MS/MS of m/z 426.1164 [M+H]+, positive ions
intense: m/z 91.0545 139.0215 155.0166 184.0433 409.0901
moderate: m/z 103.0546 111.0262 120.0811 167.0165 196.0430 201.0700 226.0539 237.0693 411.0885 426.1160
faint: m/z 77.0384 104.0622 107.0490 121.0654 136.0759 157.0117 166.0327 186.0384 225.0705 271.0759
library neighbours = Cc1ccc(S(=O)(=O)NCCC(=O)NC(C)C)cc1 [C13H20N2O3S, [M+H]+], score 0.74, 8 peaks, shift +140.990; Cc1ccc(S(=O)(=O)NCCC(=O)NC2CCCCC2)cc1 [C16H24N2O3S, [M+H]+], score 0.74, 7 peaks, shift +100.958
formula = C18H23N3O5S2
fragments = 409.0901 C18H21N2O5S2+, 184.0433 C8H10NO2S+, 155.0166 C7H7O2S+, 139.0215 C7H7OS+, 91.0545 C7H7+
smiles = Cc1ccc(S(=O)(=O)NCCC(=O)NCCc2ccc(S(N)(=O)=O)cc2)cc1
instrument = Bruker timsTOF Pro 2
collision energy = 20/40/60 eV combined
ccs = 188.9
